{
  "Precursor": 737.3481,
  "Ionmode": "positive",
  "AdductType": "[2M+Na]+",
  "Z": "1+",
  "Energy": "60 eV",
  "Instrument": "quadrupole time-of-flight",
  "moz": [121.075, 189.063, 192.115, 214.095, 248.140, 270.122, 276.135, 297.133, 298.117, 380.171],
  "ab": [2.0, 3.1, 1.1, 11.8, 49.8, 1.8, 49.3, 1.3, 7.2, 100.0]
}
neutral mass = 357.1801
formula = C18H23N5O3
fragments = 248.140 C13H18N3O2+, 214.095 C10H13N3NaO+
smiles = CC1OCCN(C(=O)c2cc(N(C)C)ccn2)C1c1nc(C2CC2)no1
